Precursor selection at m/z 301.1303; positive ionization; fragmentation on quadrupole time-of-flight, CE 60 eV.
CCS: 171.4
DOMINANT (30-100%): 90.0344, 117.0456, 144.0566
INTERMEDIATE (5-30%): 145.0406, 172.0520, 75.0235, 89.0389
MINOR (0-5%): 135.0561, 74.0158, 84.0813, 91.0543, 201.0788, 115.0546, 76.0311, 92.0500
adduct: [M+H]+
formula: C15H16N4O3
smiles: O=C(O)C1CCCN(C(=O)c2cccc(-n3cncn3)c2)C1
